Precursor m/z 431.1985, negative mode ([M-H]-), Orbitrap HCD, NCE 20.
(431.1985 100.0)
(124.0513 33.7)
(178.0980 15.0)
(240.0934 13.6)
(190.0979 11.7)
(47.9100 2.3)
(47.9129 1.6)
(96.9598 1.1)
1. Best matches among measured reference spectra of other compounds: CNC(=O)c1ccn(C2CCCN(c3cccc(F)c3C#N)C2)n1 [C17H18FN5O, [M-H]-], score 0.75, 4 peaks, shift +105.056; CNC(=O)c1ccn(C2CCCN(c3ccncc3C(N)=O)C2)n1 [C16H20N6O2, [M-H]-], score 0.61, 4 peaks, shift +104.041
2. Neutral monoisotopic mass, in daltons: 432.2074
3. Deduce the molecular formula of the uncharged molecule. C24H25FN6O
4. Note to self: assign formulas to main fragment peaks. 240.0934 C14H11FN3-; 190.0979 C10H12N3O-; 178.0980 C9H12N3O-; 124.0513 C5H6N3O-
5. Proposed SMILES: CN(c1nccc(=O)[nH]1)C1CCN(c2nc3ccccc3n2Cc2ccc(F)cc2)CC1
6. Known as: Mizolastine
